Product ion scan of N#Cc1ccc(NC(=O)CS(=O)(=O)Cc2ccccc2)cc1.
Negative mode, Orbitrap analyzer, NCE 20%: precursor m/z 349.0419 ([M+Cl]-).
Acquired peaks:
m/z 63.962 <5> O2S-; 169.032 <28>; 195.011 <6> C9H7O3S-; 213.058 <4>; 313.064 <100> C16H13N2O3S-
